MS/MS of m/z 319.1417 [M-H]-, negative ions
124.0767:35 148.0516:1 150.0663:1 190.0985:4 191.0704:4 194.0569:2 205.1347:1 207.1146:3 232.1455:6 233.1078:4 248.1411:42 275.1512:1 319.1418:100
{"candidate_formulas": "C15H20N4O4 (+1.6 ppm), C12H21FN4O5 (-1.9 ppm), C17H27Cl2F (+5.0 ppm); 30 CHNOPSFCl formulas within 10 ppm", "formula": "C15H20N4O4", "smiles": "CC(C)(C)c1cc(C(=O)Nc2cnn(C(C)(C)C(=O)O)c2)no1", "instrument": "Bruker timsTOF Pro 2", "collision_energy": "20 eV", "ccs": "175.7"}
